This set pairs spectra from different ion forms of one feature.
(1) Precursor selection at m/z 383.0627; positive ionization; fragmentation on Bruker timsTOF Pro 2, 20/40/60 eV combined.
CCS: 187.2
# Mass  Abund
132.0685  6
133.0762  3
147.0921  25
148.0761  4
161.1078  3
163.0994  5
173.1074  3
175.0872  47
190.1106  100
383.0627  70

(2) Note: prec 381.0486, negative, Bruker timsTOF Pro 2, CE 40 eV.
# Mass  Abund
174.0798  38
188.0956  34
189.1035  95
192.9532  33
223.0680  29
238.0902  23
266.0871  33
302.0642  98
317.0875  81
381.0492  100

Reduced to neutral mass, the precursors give 382.0554 from 383.0627 as [M+H]+, 382.0559 from 381.0486 as [M-H]-.
FORMULA: C17H16ClFN2O3S
FRAGMENTS: from the [M-H]- precursor, 302.0642 C16H13FNO2S-; 192.9532 C6H3ClFO2S-; 189.1035 C11H13N2O-; 188.0956 C11H12N2O-; 174.0798 C10H10N2O-
SMILES: Clc1ccc(F)cc1S(=O)(=O)Nc1ccc2c(c1)C(C)CC(=O)N2C
